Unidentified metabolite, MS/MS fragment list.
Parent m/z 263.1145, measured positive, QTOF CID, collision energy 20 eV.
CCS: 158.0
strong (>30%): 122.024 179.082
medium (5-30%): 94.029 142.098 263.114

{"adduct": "[M+H]+", "precursor_ion": "C12H15N4O3+", "formula": "C12H14N4O3", "rdbe": "8", "smiles": "Cc1noc(C(C)N(C)C(=O)c2ccc(O)cn2)n1", "name": "5-hydroxy-N-methyl-N-[1-(3-methyl-1,2,4-oxadiazol-5-yl)ethyl]pyridine-2-carboxamide"}
